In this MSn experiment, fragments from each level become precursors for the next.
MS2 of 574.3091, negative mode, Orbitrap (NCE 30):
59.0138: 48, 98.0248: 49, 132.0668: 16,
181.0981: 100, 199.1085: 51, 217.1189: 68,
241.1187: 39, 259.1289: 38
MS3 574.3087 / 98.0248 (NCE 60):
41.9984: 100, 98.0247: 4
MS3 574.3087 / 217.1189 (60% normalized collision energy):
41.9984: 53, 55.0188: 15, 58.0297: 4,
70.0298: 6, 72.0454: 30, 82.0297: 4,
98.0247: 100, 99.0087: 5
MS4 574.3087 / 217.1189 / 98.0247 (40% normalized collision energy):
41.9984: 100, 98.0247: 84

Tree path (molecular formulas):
C25H44N5O10-, minus C21H40N4O8 gives C4H4NO2-
C25H44N5O10-, minus C16H27N3O6 gives C9H17N2O4-, minus C5H13NO2 gives C4H4NO2-
Adduct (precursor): [M-H]-
Determine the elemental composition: C25H45N5O10
Molecule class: Fatty Acyls / Fatty amides
Compound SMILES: CC(=O)N(O)CCCCCNC(=O)CCC(=O)N(O)CCCCCNC(=O)CCC(=O)N(O)CCCCC(=O)O
Name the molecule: MFO-1
